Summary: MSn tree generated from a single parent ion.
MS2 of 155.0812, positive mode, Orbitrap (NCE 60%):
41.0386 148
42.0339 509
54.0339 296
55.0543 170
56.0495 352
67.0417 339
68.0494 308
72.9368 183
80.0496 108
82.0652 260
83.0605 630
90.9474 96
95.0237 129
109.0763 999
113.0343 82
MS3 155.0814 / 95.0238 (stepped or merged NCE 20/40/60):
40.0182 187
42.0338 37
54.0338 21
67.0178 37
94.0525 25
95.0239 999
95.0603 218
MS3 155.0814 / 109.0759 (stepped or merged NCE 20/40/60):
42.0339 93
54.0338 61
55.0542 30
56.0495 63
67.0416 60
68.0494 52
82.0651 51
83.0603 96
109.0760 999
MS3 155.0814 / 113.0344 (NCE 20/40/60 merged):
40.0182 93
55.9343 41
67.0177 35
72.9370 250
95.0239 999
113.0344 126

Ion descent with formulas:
C7H11N2O2+, minus C3H8O gives C4H3N2O+
C7H11N2O2+, minus CH2O2 gives C6H9N2+
C7H11N2O2+, minus C3H6 gives C4H5N2O2+
Adduct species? [M+H]+. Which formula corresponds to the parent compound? C7H10N2O2. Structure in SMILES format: Cc1cnn(C(C)C(=O)O)c1.
